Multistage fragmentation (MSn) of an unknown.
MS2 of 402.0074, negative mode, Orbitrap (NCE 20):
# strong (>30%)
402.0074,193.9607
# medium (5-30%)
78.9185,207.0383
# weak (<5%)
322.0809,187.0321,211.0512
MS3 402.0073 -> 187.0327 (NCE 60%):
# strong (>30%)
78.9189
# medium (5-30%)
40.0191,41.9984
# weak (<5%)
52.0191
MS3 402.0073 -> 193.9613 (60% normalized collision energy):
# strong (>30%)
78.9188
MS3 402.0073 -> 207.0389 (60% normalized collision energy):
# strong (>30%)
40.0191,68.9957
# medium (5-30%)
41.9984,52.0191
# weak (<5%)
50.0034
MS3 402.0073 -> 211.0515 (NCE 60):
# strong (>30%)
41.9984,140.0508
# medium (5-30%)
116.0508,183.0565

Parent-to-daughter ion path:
C15H12BrF3N3O2- -(C8H7BrFN)-> C7H5F2N2O2-
C15H12BrF3N3O2- -(C7H7F3N2O2)-> C8H5BrN-
C15H12BrF3N3O2- -(C8H6BrN)-> C7H6F3N2O2-
C15H12BrF3N3O2- -(C3H5BrF3N)-> C12H7N2O2-
{"adduct": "[M-H]-", "formula": "C15H13BrF3N3O2", "smiles": "O=C(NC1CCN(CC(F)(F)F)C1=O)c1[nH]c2ccccc2c1Br"}
